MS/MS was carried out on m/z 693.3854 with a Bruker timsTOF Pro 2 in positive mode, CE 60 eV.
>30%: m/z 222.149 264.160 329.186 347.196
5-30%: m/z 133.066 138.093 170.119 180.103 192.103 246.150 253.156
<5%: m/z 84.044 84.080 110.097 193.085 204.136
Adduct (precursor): [2M+H]+. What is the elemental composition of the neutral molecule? C19H26N2O4. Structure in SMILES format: CC1(C)CN(C(=O)CC2CCC(=O)N2)CC(COc2ccccc2)O1.
